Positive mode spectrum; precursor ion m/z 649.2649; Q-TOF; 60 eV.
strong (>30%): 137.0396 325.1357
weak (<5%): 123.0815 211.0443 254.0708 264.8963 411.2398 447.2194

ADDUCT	[2M+H]+
FORMULA	C19H17FN2O2
SMILES	C1N(C(=O)c2ccc(CF)cc2)CCC12C(=O)Nc1ccccc12
